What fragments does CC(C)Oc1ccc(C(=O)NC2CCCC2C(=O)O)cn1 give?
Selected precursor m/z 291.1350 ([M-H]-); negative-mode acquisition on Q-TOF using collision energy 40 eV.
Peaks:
strong (>30%): 179.0825 [C9H11N2O2-] 136.0766 [C8H10NO-] 94.0294 [C5H4NO-]
medium (5-30%): 93.0210 128.0709 [C6H10NO2-] 203.0825 [C11H11N2O2-] 291.1364 [C15H19N2O4-] 137.0354 [C6H5N2O2-]
CCS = 191.0
